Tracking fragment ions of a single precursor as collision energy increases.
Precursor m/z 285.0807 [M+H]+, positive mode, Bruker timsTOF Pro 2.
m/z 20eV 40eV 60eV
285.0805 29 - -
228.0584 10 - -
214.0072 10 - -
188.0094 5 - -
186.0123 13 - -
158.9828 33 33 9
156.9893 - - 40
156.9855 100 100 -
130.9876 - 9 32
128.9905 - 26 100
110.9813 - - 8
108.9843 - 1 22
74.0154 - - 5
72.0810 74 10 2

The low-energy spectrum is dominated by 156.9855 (C7H3ClFO+), the high-energy spectrum by 128.9905 (C6H3ClF+).
1. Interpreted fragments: 228.0584 C11H12ClFNO+, 214.0072 C9H6ClFNO2+, 186.0123 C8H6ClFNO+, 156.9855 C7H3ClFO+, 128.9905 C6H3ClF+, 108.9843 C6H2Cl+, 72.0810 C4H10N+
2. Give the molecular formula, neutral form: C13H14ClFN2O2
3. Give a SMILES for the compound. CC1(C)CNC(=O)CN1C(=O)c1ccc(F)c(Cl)c1
